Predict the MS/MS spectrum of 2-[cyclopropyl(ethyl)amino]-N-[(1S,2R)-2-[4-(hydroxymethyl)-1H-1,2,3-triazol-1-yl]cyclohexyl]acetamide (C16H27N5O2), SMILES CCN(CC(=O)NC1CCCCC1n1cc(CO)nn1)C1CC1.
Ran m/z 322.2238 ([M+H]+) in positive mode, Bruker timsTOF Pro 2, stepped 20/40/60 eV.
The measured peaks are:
70.065	6	C4H8N+
81.070	4	C6H9+
84.081	4	C5H10N+
98.097	100	C6H12N+
100.112	2	C6H14N+
125.108	3	C7H13N2+
126.092	22	C7H12NO+
138.128	4
151.123	2	C9H15N2+
181.170	2	C11H21N2+
209.166	6	C12H21N2O+
237.172	6
322.224	76	C16H28N5O2+
CCS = 173.2
